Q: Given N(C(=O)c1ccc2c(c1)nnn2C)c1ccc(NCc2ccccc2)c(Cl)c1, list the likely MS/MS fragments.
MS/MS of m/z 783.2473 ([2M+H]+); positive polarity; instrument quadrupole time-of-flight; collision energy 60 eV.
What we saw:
major, >30%: m/z 91.054 [C7H7+],160.052
moderate, 5-30%: m/z 132.043,160.048
minor, <5%: m/z 314.075
Ion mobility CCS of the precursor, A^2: 286.6
